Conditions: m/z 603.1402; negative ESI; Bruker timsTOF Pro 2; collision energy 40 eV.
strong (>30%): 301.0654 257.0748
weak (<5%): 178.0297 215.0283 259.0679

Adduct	[2M-H]-
Neutral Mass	302.0725
Precursor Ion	C30H27N4O6S2-
Fragments	301.0654 C15H13N2O3S-
Formula	C15H14N2O3S
Rdbe	10
Groups	carboxylic acid, amide, pyridine, pyrrolidine, thiophene
Smiles	O=C(O)c1ccc(C(=O)N2CCCC2c2ccsc2)cn1
